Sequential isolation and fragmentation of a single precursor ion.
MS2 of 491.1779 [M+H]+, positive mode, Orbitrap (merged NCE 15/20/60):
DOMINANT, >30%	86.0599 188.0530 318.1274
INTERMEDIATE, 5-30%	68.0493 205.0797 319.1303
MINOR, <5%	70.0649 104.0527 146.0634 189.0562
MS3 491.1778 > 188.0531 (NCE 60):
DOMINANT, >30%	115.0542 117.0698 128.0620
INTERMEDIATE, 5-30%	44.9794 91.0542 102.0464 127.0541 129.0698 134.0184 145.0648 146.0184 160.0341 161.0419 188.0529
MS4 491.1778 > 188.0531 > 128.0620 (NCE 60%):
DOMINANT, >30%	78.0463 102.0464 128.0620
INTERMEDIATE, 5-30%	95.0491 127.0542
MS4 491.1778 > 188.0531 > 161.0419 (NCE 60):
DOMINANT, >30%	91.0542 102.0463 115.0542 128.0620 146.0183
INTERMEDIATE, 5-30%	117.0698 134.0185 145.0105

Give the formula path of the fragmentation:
C23H31N4O4S2+ -(C12H21N3O4S)-> C11H10NS+ -(CHN)-> C10H9S+
1. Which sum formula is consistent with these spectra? C23H30N4O4S2
2. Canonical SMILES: CC(=O)NC(C(=O)N1CC(O)CC1C(=O)NCc1ccc(-c2scnc2C)cc1)C(C)(C)S
